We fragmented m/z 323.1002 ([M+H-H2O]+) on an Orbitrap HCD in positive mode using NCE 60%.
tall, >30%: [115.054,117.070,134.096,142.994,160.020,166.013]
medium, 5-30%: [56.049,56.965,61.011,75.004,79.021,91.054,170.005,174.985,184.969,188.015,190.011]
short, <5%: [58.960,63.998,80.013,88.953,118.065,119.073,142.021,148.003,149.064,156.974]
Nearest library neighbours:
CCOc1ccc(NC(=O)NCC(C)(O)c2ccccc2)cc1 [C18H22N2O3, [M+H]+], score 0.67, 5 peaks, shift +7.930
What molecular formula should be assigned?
C16H15F3N2O3
Identify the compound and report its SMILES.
CC(O)(CNC(=O)c1c[nH]c(=O)c(C(F)(F)F)c1)c1ccccc1
